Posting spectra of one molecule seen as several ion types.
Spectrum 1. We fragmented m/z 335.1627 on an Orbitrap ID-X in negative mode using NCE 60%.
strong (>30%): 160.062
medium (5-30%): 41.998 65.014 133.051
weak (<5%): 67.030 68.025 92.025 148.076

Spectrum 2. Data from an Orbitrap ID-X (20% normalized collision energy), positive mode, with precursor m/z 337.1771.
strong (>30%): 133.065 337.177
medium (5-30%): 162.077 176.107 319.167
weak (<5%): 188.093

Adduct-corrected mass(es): 336.1700 from 335.1627 as [M-H]-; 336.1698 from 337.1771 as [M+H]+.
- Formula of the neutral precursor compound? C18H20N6O
- Annotated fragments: from the [M+H]+ precursor, 319.167 C18H19N6+, 188.093 C9H10N5+, 176.107 C11H14NO+, 162.077 C7H8N5+, 133.065 C9H9O+
- Give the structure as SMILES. CCc1ccc(C(=O)NCCNc2cc(-n3cccn3)ncn2)cc1
